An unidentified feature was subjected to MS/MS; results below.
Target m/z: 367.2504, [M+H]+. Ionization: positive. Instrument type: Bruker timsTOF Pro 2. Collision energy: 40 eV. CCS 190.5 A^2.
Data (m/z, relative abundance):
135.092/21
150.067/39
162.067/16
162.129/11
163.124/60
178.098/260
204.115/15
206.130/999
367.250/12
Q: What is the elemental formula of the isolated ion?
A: C22H31N4O+
Q: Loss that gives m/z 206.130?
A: C11H15N
Q: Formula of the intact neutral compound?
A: C22H30N4O
Q: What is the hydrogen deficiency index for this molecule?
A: 10
Q: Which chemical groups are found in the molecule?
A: aniline nitrogen, urea, benzene ring, pyridine, pyrrolidine
Q: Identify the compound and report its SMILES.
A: CCN(CC)c1ccc(CNC(=O)N2CCCC2Cc2ccccc2)cn1
Q: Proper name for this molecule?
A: 2-benzyl-N-{[6-(diethylamino)pyridin-3-yl]methyl}pyrrolidine-1-carboxamide
